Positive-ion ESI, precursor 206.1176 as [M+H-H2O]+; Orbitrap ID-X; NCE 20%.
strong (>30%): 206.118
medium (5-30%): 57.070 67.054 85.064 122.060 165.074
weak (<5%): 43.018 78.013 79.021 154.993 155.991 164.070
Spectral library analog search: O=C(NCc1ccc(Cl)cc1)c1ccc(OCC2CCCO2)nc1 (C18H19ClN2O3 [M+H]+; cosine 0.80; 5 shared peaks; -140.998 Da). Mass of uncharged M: 223.1208. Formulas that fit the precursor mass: C12H17NO3 (+0.2 ppm), C10H19F2NS (+1.2 ppm), C7H18ClN5O (+4.0 ppm), C9H18FNO4 (-4.9 ppm); 5 CHNOPSFCl formulas within 5 ppm. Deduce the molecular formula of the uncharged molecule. C12H17NO3. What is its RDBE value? 5. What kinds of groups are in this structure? carboxylic acid. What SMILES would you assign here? Cc1cc(C(=O)O)c(C)n1C1CCCOC1.
